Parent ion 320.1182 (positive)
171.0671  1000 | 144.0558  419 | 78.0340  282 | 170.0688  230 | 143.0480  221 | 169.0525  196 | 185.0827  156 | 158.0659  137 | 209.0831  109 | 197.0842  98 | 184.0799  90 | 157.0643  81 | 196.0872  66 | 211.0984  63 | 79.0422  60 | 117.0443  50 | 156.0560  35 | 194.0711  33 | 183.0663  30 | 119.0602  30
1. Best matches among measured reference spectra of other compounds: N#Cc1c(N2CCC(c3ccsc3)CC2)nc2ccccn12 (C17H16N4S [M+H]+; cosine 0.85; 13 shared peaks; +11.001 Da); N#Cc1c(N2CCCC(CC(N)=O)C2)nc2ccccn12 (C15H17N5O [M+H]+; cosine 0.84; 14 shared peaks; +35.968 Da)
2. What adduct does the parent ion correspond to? [M+H]+
3. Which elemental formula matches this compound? C14H17N5O2S
4. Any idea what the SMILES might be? N#Cc1c(N2CCC(CS(N)(=O)=O)CC2)nc2ccccn12
5. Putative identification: (1-{3-cyanoimidazo[1,2-a]pyridin-2-yl}piperidin-4-yl)methanesulfonamide
6. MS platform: Bruker timsTOF Pro 2
7. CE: 60 eV
8. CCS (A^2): 170.5
